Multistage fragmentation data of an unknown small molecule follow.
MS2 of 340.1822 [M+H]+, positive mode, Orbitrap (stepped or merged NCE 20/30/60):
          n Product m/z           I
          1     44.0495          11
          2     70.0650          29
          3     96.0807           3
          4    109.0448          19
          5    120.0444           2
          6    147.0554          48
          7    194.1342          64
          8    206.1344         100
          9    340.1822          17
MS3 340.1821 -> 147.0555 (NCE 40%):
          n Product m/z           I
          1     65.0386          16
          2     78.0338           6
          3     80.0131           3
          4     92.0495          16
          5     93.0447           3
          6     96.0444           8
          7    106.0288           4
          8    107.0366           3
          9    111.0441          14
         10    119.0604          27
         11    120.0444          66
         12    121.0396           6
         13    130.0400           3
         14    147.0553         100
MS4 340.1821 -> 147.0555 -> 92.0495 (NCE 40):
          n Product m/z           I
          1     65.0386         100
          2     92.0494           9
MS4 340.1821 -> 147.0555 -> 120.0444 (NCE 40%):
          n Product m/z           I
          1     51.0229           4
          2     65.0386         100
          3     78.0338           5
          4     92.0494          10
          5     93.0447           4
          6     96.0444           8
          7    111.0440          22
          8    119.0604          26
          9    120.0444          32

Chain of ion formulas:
C20H23FN3O+ -(C12H16FN)-> C8H7N2O+ -(C2HNO)-> C6H6N+
C20H23FN3O+ -(C12H16FN)-> C8H7N2O+ -(CHN)-> C7H6NO+
Formula	C20H22FN3O
Class	Benzylpiperidines
Smiles	Oc1ccc2nc(CN3CCC(Cc4ccccc4F)CC3)[nH]c2c1
